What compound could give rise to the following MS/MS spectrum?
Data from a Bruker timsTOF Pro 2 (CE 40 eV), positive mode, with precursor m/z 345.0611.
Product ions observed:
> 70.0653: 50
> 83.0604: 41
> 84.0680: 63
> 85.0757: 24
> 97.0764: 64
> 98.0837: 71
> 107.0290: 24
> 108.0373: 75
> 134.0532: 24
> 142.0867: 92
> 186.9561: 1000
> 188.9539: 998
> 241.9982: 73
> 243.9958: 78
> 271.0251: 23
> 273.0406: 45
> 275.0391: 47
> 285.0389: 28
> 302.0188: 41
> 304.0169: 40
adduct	[M+H]+
formula	C14H18BrFN2O2
smiles	COCC(=O)N1CCN(Cc2cc(F)cc(Br)c2)CC1
